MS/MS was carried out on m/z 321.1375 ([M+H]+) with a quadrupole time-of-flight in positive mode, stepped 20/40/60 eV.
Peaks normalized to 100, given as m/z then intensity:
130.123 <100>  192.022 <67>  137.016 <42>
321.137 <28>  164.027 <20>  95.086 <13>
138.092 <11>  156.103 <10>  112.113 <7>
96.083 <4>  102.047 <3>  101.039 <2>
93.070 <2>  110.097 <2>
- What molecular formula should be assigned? C17H21ClN2O2
- Tentative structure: Cc1cc(Cl)cc2cc(C(=O)N3CCC(CO)CC3C)[nH]c12
